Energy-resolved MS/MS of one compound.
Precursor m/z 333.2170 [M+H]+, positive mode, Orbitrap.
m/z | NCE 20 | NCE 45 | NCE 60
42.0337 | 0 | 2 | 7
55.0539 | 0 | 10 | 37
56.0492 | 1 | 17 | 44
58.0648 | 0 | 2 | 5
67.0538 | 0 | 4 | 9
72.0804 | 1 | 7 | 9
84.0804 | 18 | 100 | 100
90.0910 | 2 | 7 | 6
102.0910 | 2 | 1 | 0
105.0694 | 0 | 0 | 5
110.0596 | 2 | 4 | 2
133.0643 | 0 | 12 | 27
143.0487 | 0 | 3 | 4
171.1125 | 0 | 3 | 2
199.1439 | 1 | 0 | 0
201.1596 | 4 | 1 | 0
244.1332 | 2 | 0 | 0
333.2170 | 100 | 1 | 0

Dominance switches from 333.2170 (C19H29N2O3+) to 84.0804 (C5H10N+) across the collision energy range.
fragments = 133.0643 C9H9O+; 84.0804 C5H10N+; 56.0492 C3H6N+; 55.0539 C4H7+
formula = C19H28N2O3
smiles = CN(CCCO)C1CCN(C(=O)C2(O)Cc3ccccc3C2)CC1
